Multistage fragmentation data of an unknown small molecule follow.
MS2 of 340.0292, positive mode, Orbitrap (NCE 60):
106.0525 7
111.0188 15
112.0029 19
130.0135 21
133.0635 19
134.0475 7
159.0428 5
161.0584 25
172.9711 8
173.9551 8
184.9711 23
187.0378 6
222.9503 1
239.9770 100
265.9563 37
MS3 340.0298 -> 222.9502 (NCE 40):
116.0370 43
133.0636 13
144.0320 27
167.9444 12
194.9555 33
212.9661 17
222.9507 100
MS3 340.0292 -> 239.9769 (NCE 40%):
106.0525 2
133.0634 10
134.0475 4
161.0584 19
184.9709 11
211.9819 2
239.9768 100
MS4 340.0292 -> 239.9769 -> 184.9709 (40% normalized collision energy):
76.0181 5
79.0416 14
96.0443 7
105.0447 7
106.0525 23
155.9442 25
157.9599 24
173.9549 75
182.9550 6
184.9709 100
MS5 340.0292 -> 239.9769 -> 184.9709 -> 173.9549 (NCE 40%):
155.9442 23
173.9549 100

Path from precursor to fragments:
C13H15BrN3O3+ -(C5H8O2)-> C8H7BrN3O+ -(C2HNO)-> C6H6BrN2+
How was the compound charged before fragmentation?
[M+H]+
Molecular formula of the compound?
C13H14BrN3O3
2D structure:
CCOc1nc(C(=O)N(CC)c2ccc(Br)cn2)co1
